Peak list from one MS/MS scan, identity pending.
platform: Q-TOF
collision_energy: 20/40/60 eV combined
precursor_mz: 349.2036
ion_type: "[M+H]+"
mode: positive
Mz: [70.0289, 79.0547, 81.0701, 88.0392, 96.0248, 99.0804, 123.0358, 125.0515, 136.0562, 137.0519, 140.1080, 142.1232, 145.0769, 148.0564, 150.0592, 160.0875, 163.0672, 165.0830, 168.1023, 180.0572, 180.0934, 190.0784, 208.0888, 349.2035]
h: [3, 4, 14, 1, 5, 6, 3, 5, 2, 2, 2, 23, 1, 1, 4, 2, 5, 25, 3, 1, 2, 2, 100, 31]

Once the [M+H]+ adduct is accounted for, M = 349.2036 - 1.0073 = 348.1963 Da.
Candidates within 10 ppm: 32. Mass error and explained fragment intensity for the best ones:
C18H25FN4O2 +0.5 ppm, 99%
C19H29N2O2P -1.0 ppm, 86%
C13H28N6O3S +5.6 ppm, 90%
C18H25FN4O2 was retained as the molecular formula: +0.5 ppm, RDBE 8, best fragment agreement.
With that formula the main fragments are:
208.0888 C10H11FN3O+, loss of C8H15NO
165.0830 C9H10FN2+, loss of C9H16N2O2
142.1232 C8H16NO+, loss of C10H10FN3O
99.0804 C6H11O+, loss of C12H15FN4O
81.0701 C6H9+, loss of C12H17FN4O2
Bond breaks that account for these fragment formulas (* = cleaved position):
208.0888 *C(=O)NC1CCN(c2ncccc2F)C1
165.0830 *C1CCN(c2ncccc2F)C1
142.1232 *N1CCOC2(CCCC2)C1
81.0701 *CC1(*)CCCC1
Identified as N-[1-(3-fluoropyridin-2-yl)pyrrolidin-3-yl]-6-oxa-9-azaspiro[4.5]decane-9-carboxamide (C18H25FN4O2); SMILES: O=C(NC1CCN(c2ncccc2F)C1)N1CCOC2(CCCC2)C1
